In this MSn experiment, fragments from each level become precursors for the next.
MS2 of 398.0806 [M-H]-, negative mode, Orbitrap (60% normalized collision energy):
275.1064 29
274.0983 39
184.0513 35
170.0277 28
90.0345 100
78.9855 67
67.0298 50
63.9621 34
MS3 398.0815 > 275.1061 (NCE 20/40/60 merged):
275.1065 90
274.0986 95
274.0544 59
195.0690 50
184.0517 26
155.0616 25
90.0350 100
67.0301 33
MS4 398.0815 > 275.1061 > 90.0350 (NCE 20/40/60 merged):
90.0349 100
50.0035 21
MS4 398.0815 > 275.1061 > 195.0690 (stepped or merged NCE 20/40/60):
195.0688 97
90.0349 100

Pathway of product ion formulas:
C19H16N3O5S- -(C2H3O4S)-> C17H13N3O- -(C11H9N2O)-> C6H4N-
C19H16N3O5S- -(C2H3O4S)-> C17H13N3O- -(C4H4N2)-> C13H9NO-
Formula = C19H17N3O5S
Smiles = CS(=O)(=O)c1cc(NC(=O)c2ccc(Cn3cccn3)cc2)cc(C(=O)O)c1
